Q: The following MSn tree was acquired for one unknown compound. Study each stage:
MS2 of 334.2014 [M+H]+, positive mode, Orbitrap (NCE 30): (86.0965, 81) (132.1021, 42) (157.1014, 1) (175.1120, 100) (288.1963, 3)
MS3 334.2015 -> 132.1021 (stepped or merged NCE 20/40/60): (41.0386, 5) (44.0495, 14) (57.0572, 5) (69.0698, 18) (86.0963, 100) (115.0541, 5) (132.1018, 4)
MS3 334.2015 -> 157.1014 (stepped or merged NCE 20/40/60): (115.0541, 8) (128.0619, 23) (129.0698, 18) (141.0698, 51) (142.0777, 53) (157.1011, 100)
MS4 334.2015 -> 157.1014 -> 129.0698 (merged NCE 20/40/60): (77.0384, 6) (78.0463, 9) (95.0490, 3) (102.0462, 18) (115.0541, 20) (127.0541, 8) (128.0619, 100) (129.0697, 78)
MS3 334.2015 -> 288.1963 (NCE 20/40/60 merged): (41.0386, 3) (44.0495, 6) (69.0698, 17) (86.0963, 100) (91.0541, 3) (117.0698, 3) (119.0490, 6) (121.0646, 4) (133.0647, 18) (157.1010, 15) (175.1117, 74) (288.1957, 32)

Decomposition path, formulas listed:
C19H28NO4+ -(C13H14O2)-> C6H14NO2+
C19H28NO4+ -(C7H15NO4)-> C12H13+ -(C2H4)-> C10H9+
C19H28NO4+ -(CH2O2)-> C18H26NO2+
{"formula": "C19H27NO4", "class": "Organic acids and derivatives > Carboxylic acids and derivatives", "smiles": "CCC(C)C(NC(=O)Cc1ccc2c(c1)CCC(C)(C)O2)C(=O)O"}
